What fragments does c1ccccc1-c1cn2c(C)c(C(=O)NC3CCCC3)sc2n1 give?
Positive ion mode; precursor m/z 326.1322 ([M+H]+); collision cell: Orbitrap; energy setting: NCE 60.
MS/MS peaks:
44.9793 [4]
73.0104 [14]
91.0541 [5]
103.0540 [3]
117.0572 [4]
142.0525 [3]
143.0602 [17]
169.0759 [23]
175.0325 [4]
176.0403 [11]
177.0480 [5]
182.0838 [4]
188.0528 [8]
213.0481 [64] C12H9N2S+
215.0638 [100] C12H11N2S+
241.0430 [16] C13H9N2OS+
258.0695 [27] C13H12N3OS+
326.1323 [5] C18H20N3OS+
